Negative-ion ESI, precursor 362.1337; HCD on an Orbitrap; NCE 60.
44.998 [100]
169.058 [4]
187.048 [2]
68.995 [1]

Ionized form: [M+HCOO]-
Formula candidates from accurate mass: C9H24N3O7P (+1.0 ppm), C14H18F3N3O2 (+1.2 ppm), C12H23N5OS2 (+3.5 ppm); 20 CHNOPSFCl formulas within 5 ppm
Which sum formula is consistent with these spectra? C14H18F3N3O2
Deduced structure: O=C(Cn1nc(C(F)(F)F)cc1C1CC1)NCC1CCCO1
